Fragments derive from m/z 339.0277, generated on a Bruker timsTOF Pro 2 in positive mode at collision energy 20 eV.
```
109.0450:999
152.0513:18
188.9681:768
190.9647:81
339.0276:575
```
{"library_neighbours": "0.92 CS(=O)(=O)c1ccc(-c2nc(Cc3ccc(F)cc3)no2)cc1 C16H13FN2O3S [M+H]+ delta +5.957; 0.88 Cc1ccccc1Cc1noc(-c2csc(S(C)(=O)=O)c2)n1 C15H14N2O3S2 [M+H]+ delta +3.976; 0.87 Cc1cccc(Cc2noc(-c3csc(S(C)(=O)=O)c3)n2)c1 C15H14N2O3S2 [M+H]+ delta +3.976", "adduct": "[M+H]+", "neutral_mass": "338.0195", "candidate_formulas": "C15H7N4O4P (-0.2 ppm), C10H8F2N2O9 (+1.9 ppm), C14H11FN2O3S2 (+2.7 ppm); 128 CHNOPSFCl formulas within 10 ppm", "formula": "C14H11FN2O3S2", "precursor_ion": "C14H12FN2O3S2+", "fragments": "109.0450 C7H6F+", "diagnostic_ions": "109.0450 = fluorobenzyl", "smiles": "CS(=O)(=O)c1cc(-c2nc(Cc3ccccc3F)no2)cs1"}
